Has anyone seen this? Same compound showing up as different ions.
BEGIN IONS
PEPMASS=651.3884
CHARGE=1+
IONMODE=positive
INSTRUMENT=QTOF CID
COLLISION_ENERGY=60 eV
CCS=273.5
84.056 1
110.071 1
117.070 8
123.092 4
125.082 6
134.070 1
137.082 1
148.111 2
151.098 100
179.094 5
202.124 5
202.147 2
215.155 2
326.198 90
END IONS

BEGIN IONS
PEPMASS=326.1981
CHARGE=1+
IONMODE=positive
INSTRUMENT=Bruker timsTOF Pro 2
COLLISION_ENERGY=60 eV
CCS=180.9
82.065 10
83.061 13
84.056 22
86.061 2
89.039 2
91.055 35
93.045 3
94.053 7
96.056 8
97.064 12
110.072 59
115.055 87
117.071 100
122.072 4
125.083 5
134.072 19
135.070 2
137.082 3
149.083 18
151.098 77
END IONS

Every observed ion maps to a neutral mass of 325.1906 from 651.3884 as [2M+H]+, 325.1908 from 326.1981 as [M+H]+.
- Elemental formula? C18H23N5O
- Annotate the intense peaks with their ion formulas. from the [2M+H]+ precursor, 326.198 C18H24N5O+, 179.094 C8H11N4O+, 151.098 C7H11N4+, 125.082 C5H9N4+, 117.070 C9H9+
- Structure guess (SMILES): Cc1nnc2n1CC(C(=O)N(C)C1Cc3ccccc3C1)N(C)C2
